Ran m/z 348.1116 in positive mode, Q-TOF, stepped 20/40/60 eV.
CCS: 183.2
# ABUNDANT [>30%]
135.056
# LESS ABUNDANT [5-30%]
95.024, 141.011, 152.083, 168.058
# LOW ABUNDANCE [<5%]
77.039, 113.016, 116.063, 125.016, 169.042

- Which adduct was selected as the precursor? [M+H]+
- Exact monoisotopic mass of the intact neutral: 347.1037
- Which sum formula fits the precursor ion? C17H19ClN3O3+
- Note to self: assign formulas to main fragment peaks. 168.058 C9H11ClN+; 152.083 C7H10N3O+; 135.056 C7H7N2O+
- Ion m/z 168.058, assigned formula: C9H11ClN+
- Any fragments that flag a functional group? 125.016 = chlorobenzyl
- State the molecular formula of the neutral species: C17H18ClN3O3
- Canonical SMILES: CCC(NC(=O)c1cnn(C2CC2)c1)(C(=O)O)c1ccc(Cl)cc1
